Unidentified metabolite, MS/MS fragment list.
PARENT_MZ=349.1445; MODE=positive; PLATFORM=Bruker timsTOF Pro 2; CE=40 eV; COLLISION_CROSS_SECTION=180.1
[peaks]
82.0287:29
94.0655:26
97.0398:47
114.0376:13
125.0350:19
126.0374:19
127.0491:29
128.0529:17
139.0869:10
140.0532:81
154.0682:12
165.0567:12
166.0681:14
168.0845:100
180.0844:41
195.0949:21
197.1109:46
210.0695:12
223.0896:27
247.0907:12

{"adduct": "[M+H]+", "formula": "C15H20N6O2S", "smiles": "CCc1csc(C2CCCN(C(=O)c3cn(CC(N)=O)nn3)C2)n1"}
